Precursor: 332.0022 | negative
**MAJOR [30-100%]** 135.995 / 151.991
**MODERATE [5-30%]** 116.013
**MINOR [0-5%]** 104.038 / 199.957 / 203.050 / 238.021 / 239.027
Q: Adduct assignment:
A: [M-H]-
Q: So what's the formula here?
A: C13H8ClN5O2S
Q: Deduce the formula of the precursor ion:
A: C13H7ClN5O2S-
Q: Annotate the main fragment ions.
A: 199.957 C7H3ClNO2S-; 135.995 C7H3ClN-
Q: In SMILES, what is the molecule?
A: O=S(=O)(Nc1ccc2[nH]nnc2c1)c1ccc(C#N)c(Cl)c1
Q: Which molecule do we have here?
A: N-(1H-1,2,3-benzotriazol-5-yl)-3-chloro-4-cyanobenzene-1-sulfonamide
Q: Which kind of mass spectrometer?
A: Bruker timsTOF Pro 2
Q: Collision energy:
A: 60 eV
Q: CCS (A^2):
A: 170.4
